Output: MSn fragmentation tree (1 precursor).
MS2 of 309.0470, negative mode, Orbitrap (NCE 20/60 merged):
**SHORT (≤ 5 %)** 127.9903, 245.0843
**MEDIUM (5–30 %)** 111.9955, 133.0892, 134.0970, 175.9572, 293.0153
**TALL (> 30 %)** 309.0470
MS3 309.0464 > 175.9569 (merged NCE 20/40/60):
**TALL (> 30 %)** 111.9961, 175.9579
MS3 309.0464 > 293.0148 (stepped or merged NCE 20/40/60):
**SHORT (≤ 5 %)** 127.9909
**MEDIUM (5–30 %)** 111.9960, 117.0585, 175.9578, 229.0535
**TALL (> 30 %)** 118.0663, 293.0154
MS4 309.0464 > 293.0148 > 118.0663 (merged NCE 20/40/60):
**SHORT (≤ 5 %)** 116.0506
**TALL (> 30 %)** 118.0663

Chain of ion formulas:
C14H14ClN2O2S- -(C9H11N)-> C5H3ClNO2S-
C14H14ClN2O2S- -(CH4)-> C13H10ClN2O2S- -(C5H2ClNO2S)-> C8H8N-
Q: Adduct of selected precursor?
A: [M-H]-
Q: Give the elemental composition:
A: C14H15ClN2O2S
Q: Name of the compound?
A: 6-chloro-N-(4-isopropylphenyl)-3-pyridinesulfonamide
Q: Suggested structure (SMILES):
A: c1(S(=O)(=O)Nc2ccc(C(C)C)cc2)ccc(Cl)nc1
